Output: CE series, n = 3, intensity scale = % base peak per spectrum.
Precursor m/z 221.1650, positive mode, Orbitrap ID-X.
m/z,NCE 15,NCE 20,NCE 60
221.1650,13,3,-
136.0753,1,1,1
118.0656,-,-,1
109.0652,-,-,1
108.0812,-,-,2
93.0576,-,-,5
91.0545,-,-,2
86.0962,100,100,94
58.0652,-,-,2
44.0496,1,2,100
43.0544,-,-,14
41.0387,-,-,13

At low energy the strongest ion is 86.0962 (C5H12N+), but at high energy 44.0496 (C2H6N+) outgrows it.
adduct	[M+H]+
formula	C13H20N2O
name	prilocaine
smiles	CCCNC(C)C(=O)Nc1ccccc1C
